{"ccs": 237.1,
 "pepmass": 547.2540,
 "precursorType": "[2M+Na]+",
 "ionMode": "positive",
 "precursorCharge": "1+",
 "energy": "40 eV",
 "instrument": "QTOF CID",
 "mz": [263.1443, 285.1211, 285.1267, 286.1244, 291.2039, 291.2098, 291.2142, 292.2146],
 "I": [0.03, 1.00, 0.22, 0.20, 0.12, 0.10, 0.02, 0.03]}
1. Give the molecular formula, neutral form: C14H18N2O3
2. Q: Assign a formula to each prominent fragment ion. 285.1211 C14H18N2NaO3+
